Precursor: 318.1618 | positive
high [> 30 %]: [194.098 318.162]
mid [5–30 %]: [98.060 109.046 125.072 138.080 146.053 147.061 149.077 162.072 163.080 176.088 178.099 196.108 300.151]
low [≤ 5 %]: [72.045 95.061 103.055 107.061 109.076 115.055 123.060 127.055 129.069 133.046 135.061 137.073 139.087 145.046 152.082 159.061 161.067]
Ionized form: [M+H]+
Neutral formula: C17H20FN3O2
List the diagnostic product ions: 109.046 = fluorobenzyl
Structure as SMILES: CCc1cc(O)nc(CN2CC(O)CC2c2cccc(F)c2)n1
Which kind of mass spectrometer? Bruker timsTOF Pro 2
Energy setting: stepped 20/40/60 eV
Collision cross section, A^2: 173.1
